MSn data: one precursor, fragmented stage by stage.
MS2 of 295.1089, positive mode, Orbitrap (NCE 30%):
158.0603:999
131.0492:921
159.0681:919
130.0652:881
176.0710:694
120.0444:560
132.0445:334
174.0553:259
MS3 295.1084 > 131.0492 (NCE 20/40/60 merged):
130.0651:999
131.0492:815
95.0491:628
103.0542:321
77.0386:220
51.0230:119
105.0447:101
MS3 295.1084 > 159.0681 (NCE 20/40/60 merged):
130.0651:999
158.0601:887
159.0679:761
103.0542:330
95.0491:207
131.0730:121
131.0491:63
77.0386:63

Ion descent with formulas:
C17H15N2O3+ -(C8H8N2O2)-> C9H7O+
C17H15N2O3+ -(C7H6NO2)-> C10H9NO+
What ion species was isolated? [M+H]+. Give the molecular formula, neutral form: C17H14N2O3. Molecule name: PHCCC. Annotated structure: O=C(Nc1ccccc1)C12CC1C(=NO)c1ccccc1O2.
